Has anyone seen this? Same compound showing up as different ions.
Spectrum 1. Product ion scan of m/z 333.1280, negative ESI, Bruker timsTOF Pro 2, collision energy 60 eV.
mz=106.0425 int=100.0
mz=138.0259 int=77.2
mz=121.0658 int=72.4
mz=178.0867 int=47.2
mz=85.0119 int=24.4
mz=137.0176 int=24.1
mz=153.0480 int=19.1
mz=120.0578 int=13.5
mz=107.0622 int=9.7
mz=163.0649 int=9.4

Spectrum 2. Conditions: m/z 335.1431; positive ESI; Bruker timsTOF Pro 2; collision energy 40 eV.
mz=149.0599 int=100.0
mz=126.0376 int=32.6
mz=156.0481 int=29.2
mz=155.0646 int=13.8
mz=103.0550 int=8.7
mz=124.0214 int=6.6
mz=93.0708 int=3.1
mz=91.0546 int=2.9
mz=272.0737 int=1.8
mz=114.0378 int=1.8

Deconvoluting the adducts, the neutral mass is 334.1353 from 333.1280 as [M-H]-; 334.1358 from 335.1431 as [M+H]+.
Formula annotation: C17H22N2O3S. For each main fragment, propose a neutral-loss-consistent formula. from the [M+H]+ precursor, 156.0481 C7H10NOS+; 155.0646 C7H11N2S+; 149.0599 C9H9O2+; 126.0376 C6H8NS+; 103.0550 C8H7+. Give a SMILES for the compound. Oc1c(CC)cccc1C(=O)N(C)Cc1csc(C(C)OC)n1.
